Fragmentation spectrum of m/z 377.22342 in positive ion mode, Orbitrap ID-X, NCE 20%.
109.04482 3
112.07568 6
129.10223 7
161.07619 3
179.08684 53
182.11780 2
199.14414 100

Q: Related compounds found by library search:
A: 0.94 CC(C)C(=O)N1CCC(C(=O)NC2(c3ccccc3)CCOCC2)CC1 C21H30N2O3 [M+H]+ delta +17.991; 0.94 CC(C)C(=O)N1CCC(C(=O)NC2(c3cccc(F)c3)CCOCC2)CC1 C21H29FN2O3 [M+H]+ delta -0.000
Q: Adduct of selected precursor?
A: [M+H]+
Q: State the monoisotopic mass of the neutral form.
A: 376.2162
Q: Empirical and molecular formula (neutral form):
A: C21H29FN2O3
Q: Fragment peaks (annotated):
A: 199.14414 C10H19N2O2+, 179.08684 C11H12FO+, 129.10223 C6H13N2O+
Q: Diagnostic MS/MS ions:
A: 109.04482 = fluorobenzyl
Q: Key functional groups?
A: amide; benzene ring; piperidine; aryl fluoride
Q: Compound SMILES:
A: CC(C)C(=O)N1CCC(C(=O)NC2(c3ccc(F)cc3)CCOCC2)CC1
